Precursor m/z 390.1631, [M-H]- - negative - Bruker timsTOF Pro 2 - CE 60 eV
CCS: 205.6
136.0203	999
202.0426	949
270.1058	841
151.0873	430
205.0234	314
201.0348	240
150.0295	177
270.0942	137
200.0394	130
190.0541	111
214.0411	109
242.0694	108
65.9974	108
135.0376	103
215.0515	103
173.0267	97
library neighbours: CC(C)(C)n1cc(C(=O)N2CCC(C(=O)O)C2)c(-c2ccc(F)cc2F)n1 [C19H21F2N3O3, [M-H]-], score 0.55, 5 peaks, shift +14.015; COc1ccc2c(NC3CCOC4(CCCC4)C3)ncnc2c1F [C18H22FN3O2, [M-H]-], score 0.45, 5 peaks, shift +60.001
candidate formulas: C17H28Cl2FN5 (-0.5 ppm), C20H23F2N3O3 (-0.9 ppm), C11H25F3N7O3P (-1.2 ppm), C17H24F3N3O4 (-3.9 ppm), C19H18FN9 (+8.8 ppm); 99 CHNOPSFCl formulas within 10 ppm
formula: C20H23F2N3O3
precursor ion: C20H22F2N3O3-
fragments: 205.0234 C10H3F2N2O-, 202.0426 C10H5FN3O-, 151.0873 C8H11N2O-
groups: carboxylic acid; amide; benzene ring; piperidine; pyrazole; aryl fluoride
smiles: CC(C)(C)n1cc(C(=O)N2CCC(C(=O)O)CC2)c(-c2ccc(F)cc2F)n1
name: 1-[1-tert-butyl-3-(2,4-difluorophenyl)-1H-pyrazole-4-carbonyl]piperidine-4-carboxylic acid
